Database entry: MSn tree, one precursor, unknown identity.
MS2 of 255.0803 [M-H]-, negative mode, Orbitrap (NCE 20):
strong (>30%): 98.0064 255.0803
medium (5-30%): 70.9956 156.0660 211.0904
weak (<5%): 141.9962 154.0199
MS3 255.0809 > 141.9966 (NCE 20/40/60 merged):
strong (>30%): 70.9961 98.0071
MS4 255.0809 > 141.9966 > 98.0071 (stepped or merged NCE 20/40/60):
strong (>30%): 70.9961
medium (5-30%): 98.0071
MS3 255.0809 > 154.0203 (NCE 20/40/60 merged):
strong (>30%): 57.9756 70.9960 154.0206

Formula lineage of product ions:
C11H15N2O3S- -(C5H9O2)-> C6H6N2OS-
formula: C11H16N2O3S
smiles: Cc1ncsc1C(=O)NC(C(=O)O)C(C)(C)C
